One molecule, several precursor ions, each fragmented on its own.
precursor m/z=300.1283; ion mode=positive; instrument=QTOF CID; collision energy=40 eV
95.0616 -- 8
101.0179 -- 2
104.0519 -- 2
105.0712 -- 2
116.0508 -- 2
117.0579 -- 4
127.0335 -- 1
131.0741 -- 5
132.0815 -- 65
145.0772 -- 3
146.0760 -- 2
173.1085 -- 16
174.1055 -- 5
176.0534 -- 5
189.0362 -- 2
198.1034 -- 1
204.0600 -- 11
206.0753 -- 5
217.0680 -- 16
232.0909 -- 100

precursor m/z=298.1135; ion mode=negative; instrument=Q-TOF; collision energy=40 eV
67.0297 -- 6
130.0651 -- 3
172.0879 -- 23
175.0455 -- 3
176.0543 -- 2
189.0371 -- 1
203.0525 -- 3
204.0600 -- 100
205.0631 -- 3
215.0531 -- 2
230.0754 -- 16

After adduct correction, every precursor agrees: 299.1210 from 300.1283 as [M+H]+; 299.1208 from 298.1135 as [M-H]-.
Question: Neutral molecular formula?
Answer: C15H17N5S
Question: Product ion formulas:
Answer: from the [M-H]- precursor, 230.0754 C12H12N3S-; 204.0600 C10H10N3S-; 172.0879 C10H10N3-; 67.0297 C3H3N2-
Question: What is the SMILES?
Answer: c1ccnn1CCSc1nnc(-c2ccc(CC)cc2)[nH]1
Question: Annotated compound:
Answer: 3-(4-ethylphenyl)-5-{[2-(1H-pyrazol-1-yl)ethyl]sulfanyl}-4H-1,2,4-triazole
